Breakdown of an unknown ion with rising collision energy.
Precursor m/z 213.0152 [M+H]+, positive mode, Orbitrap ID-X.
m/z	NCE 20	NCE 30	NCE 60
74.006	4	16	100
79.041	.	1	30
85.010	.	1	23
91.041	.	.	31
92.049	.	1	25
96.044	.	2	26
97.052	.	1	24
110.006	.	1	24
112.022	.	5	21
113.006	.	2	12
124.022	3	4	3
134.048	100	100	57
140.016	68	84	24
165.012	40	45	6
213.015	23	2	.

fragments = 165.012 C7H5N2OS+, 140.016 C6H6NOS+, 112.022 C5H6NS+, 110.006 C5H4NS+, 92.049 C6H6N+, 91.041 C6H5N+, 74.006 C2H4NS+
formula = C8H8N2OS2
smiles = CSC1=N[S+]([O-])c2ccccc2N1
